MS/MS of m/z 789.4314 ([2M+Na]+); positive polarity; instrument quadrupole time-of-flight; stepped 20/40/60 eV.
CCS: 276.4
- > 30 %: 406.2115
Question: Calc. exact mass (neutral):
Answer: 383.2209
Question: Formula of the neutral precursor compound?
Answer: C22H29N3O3
